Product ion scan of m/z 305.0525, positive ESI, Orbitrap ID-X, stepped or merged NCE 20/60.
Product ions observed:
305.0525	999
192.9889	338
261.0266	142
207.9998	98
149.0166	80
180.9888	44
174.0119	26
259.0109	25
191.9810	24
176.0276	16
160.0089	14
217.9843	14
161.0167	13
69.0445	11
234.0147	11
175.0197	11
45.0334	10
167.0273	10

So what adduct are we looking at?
[M+H]+
Proposed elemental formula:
C13H12N4OS2
What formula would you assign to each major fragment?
261.0266 C11H9N4S2+, 149.0166 C7H5N2S+
Groups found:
benzene ring; morpholine; thiazole
Proposed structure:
c1cc2nsnc2cc1-c1csc(N2CCOCC2)n1
